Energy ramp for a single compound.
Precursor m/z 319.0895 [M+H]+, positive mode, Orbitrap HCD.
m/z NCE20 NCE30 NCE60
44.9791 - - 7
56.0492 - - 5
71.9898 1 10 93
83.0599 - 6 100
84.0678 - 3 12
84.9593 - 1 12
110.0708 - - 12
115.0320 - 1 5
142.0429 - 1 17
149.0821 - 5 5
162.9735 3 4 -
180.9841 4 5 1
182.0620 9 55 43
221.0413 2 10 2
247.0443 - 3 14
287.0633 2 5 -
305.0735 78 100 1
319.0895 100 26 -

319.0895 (C11H19N4O3S2+) dominates at low energy and 83.0599 (C4H7N2+) at high energy.
Formula:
C11H18N4O3S2
Structure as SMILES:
N1(c2nc(COC)ns2)CCN(S(=O)(=O)C2CC2)CC1
